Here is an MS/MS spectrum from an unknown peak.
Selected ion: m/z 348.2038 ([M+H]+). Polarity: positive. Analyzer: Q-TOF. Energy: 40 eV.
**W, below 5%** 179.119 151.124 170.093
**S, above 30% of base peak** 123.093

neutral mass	347.1957
formula	C17H25N5O3
rdbe	8
smiles	Cc1noc(COC2CN(C(=O)C(C)Cc3c(C)nn(C)c3C)C2)n1
